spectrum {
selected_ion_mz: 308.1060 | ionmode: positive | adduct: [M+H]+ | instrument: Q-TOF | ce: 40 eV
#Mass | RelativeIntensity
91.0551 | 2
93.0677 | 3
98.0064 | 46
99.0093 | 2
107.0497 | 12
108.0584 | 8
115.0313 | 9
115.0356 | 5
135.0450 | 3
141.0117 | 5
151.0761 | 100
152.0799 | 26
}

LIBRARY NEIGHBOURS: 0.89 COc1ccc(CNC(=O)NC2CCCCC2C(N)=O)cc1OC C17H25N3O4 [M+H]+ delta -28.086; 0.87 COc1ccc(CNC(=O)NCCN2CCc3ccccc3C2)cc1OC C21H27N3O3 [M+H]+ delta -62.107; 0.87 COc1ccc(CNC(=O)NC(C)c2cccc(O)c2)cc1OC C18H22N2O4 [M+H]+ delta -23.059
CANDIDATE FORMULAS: C14H17N3O3S (-1.1 ppm), C10H20ClF2NO5 (-3.5 ppm), C16H18ClNO3 (+3.9 ppm); 47 CHNOPSFCl formulas within 10 ppm
FORMULA: C14H17N3O3S
FRAGMENTS: 151.0761 C9H11O2+, 107.0497 C7H7O+, 98.0064 C4H4NS+
NAME: 1-[(3,4-dimethoxyphenyl)methyl]-3-[(1,3-thiazol-4-yl)methyl]urea
SMILES: COc1ccc(CNC(=O)NCc2cscn2)cc1OC
